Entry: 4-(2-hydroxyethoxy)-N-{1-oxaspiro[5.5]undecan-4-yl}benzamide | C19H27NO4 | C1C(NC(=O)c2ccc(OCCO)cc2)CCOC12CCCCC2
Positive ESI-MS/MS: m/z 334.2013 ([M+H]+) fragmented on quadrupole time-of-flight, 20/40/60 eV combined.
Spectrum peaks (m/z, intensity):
- tall [over 30%]: 121.0292 [C7H5O2+] / 165.0552 [C9H9O3+] / 182.0816 [C9H12NO3+] / 334.2021 [C19H28NO4+]
- medium [5 to 30%]: 77.0392 [C6H5+] / 79.0549 [C6H7+] / 93.0343 [C6H5O+] / 93.0706 [C7H9+] / 107.0861 [C8H11+] / 109.1018 [C8H13+] / 135.1173 [C10H15+] / 153.1279 [C10H17O+] / 238.1080 [C12H16NO4+]
- short [up to 5%]: 67.0551 [C5H7+] / 81.0709 [C6H9+] / 91.0549 [C7H7+]
CCS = 187.5
